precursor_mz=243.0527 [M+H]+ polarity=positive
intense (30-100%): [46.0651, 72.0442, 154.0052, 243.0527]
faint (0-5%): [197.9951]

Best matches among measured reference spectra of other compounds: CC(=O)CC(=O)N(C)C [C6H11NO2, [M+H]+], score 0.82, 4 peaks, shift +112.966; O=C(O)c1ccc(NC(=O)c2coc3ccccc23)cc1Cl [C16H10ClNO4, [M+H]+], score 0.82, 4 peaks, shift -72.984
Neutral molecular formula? C10H11ClN2O3
Unsaturation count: 6
Write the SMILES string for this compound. CN(C)C(=O)Nc1ccc(C(=O)O)c(Cl)c1
Which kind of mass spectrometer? Orbitrap ID-X
Which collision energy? NCE 20%
